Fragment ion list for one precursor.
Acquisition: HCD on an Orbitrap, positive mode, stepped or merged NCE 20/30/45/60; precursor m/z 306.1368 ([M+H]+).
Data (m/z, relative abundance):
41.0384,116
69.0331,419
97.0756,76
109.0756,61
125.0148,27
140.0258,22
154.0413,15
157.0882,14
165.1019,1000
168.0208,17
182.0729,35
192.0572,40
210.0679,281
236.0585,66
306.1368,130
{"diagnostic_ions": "125.0148 = chlorobenzyl", "formula": "C16H20ClN3O", "smiles": "Cc1cc(C)n(CC(C)C(=O)Nc2cc(Cl)ccc2C)n1"}
